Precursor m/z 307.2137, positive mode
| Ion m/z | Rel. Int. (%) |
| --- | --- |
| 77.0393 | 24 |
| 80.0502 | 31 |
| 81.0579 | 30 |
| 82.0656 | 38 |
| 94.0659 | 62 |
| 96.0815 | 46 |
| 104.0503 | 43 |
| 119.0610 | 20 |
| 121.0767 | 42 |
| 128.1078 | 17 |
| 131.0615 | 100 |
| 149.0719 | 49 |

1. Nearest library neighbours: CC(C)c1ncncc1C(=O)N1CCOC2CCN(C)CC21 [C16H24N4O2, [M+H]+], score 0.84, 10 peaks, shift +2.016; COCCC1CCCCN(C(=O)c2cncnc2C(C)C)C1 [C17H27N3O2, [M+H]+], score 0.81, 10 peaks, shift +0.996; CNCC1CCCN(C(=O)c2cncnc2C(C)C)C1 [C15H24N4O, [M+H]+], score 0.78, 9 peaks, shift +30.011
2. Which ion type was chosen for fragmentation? [M+H]+
3. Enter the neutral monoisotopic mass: 306.2056
4. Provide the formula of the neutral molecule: C16H26N4O2
5. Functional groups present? amide; methoxy; tertiary amine; pyrrolidine; pyrimidine
6. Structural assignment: COC1CC(CN(C)C(=O)c2cncnc2C(C)C)N(C)C1
7. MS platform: Bruker timsTOF Pro 2
8. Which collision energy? 60 eV
9. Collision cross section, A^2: 173.2
